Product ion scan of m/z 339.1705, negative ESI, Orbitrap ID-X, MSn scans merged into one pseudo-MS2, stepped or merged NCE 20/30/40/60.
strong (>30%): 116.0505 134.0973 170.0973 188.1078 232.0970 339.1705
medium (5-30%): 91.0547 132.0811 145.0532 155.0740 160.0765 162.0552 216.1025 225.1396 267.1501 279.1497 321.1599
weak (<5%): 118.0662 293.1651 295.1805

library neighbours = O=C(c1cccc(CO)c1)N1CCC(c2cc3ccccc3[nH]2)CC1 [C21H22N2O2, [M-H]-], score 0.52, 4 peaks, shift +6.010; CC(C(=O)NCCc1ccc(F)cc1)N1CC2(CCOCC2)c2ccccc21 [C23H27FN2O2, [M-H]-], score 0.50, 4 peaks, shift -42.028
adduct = [M-H]-
formula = C20H24N2O3
fragments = 232.0970 C13H14NO3-; 188.1078 C12H14NO-; 170.0973 C12H12N-; 134.0973 C9H12N-; 116.0505 C8H6N-
groups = carboxylic acid; amide; secondary amine; benzene ring
smiles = CCc1cccc(C)c1NC(=O)CC(NCc1ccccc1)C(=O)O
